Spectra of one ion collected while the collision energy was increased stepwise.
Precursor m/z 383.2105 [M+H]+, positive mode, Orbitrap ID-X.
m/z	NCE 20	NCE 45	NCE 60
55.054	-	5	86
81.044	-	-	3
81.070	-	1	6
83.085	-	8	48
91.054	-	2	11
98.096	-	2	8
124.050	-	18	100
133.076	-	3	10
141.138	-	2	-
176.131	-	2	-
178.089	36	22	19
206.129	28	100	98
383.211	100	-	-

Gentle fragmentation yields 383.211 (C18H31N4O3S+) as the main ion, while stronger fragmentation makes 124.050 (C5H6N3O+) the main ion.
Label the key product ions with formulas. 206.129 C11H16N3O+, 178.089 C7H16NO2S+, 124.050 C5H6N3O+, 83.085 C6H11+, 55.054 C4H7+
Determine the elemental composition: C18H30N4O3S
Which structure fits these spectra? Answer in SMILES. Cn1cc(NC(=O)N2CCCC(CS(C)(=O)=O)C2)c(C2CCCCC2)n1
